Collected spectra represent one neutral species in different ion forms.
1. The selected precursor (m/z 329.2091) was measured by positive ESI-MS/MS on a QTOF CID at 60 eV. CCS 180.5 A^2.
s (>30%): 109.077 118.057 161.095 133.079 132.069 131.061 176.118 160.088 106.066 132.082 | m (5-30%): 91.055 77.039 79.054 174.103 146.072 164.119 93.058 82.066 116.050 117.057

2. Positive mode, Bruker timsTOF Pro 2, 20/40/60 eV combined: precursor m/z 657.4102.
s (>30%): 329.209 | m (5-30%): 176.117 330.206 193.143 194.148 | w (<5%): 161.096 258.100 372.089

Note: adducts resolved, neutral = 328.2018 from 329.2091 as [M+H]+, 328.2015 from 657.4102 as [2M+H]+.
{"formula": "C17H24N6O", "fragments": "from the [2M+H]+ precursor, 329.209 C17H25N6O+, 193.143 C10H17N4+, 176.117 C10H14N3+", "smiles": "Cc1c(CC(=O)N2CCCC2c2ccc(N(C)C)nn2)cnn1C", "name": "2-(1,5-dimethyl-1H-pyrazol-4-yl)-1-{2-[6-(dimethylamino)pyridazin-3-yl]pyrrolidin-1-yl}ethan-1-one"}
